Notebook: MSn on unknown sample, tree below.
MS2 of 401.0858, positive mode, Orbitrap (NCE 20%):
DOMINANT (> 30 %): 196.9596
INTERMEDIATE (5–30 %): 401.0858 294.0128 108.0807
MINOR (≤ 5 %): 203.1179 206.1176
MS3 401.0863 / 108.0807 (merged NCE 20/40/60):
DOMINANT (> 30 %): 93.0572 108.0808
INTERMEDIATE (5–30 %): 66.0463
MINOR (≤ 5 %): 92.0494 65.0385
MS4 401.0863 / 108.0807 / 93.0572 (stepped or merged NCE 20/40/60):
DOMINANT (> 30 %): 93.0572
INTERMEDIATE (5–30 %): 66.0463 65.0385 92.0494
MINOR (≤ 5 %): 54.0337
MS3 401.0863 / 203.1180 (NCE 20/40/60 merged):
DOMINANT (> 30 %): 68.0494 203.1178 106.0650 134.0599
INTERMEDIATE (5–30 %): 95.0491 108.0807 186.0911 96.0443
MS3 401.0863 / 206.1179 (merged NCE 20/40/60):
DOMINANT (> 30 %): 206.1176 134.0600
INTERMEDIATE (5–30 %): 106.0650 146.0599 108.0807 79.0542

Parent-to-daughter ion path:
C20H22BrN2O2+, minus C13H12BrNO2 gives C7H10N+, minus CH3 gives C6H7N+
C20H22BrN2O2+, minus C8H7BrO gives C12H15N2O+
Adduct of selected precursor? [M+H]+
What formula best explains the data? C20H21BrN2O2
Give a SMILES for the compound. Cc1ccc(Br)c(C(=O)N2CCC(C(=O)N(C)c3ccccc3)C2)c1
